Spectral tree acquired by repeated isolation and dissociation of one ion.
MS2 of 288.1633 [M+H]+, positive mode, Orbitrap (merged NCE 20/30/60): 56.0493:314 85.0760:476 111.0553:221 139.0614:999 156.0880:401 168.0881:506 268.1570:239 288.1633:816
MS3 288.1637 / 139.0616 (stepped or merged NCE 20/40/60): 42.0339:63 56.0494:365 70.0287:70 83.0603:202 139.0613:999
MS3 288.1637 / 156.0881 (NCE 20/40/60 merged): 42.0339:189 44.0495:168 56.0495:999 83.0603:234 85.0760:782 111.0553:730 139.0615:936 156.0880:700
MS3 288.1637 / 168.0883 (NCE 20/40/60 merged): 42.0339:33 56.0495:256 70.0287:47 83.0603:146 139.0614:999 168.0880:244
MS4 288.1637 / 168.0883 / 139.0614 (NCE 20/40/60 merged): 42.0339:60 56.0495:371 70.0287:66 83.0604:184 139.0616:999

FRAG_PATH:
C12H20F2N5O+, minus C7H13F2N gives C5H7N4O+
C12H20F2N5O+, minus C7H10F2 gives C5H10N5O+
C12H20F2N5O+, minus C6H10F2 gives C6H10N5O+, minus CH3N gives C5H7N4O+
1. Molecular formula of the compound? C12H19F2N5O
2. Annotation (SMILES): Cc1c(NC(=O)NCC2CCCCC2(F)F)nnn1C
